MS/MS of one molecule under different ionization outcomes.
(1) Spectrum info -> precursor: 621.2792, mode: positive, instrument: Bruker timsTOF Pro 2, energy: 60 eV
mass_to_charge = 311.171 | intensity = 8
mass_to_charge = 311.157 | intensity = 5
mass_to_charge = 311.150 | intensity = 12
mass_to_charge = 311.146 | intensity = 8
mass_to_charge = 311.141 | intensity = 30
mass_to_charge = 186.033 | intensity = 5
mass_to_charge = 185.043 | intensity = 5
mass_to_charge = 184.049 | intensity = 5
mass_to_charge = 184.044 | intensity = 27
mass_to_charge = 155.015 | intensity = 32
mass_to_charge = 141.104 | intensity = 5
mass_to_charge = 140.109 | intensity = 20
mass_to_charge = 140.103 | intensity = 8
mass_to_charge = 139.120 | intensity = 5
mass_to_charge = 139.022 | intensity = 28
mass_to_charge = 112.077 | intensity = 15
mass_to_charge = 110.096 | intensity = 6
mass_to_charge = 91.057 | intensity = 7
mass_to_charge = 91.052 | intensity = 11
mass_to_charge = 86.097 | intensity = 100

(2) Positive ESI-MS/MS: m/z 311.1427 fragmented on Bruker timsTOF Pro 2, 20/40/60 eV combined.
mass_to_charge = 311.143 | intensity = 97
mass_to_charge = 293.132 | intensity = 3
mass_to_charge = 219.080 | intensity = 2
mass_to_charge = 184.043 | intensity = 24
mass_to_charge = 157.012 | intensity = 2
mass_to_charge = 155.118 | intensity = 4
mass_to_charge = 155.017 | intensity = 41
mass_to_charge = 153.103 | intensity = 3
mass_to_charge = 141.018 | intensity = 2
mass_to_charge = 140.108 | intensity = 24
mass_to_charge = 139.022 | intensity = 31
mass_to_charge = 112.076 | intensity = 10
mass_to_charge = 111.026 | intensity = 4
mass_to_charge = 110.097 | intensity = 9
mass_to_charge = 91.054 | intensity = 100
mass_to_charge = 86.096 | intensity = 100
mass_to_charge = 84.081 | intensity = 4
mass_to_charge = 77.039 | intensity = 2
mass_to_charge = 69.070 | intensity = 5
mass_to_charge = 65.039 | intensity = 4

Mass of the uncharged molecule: 310.1360 from 621.2792 as [2M+H]+; 310.1354 from 311.1427 as [M+H]+.
FORMULA	C15H22N2O3S
FRAGMENTS	from the [2M+H]+ precursor, 184.044 C8H10NO2S+, 140.109 C8H14NO+, 139.022 C7H7OS+, 112.077 C6H10NO+, 86.097 C5H12N+
SMILES	Cc1ccc(S(=O)(=O)NCCC(=O)N2CCCCC2)cc1
